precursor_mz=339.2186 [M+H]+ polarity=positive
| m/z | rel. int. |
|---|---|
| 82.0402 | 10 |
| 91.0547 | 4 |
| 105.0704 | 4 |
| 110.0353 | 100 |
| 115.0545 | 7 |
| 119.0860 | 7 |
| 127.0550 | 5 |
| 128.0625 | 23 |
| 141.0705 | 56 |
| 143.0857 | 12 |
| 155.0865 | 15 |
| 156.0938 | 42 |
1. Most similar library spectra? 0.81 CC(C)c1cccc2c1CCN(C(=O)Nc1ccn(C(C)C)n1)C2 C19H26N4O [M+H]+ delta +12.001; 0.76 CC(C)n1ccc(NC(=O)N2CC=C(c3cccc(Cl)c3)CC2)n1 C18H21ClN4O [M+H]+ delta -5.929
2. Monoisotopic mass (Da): 338.2107
3. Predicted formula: C20H26N4O
4. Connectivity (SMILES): Cc1cc(C)cc(C2=CCN(C(=O)Nc3ccn(C(C)C)n3)CC2)c1
5. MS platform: Bruker timsTOF Pro 2
6. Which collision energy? 60 eV
7. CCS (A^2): 197.8
